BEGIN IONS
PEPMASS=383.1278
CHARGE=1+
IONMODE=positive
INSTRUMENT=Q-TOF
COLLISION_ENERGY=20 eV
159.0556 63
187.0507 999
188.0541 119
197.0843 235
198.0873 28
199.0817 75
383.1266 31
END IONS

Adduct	[M+H]+
Candidate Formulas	C20H19ClN4O2 (+2.3 ppm), C18H15FN6O3 (+4.1 ppm), C15H16F6N4O (-6.0 ppm), C10H23FN2O12 (-7.8 ppm), C16H21F3O7 (-8.9 ppm); 148 CHNOPSFCl formulas within 10 ppm
Formula	C20H19ClN4O2
Fragments	197.0843 C10H14ClN2+, 187.0507 C10H7N2O2+, 159.0556 C9H7N2O+
Smiles	O=C(Cn1c(=O)cnc2ccccc21)N1CCN(c2cccc(Cl)c2)CC1
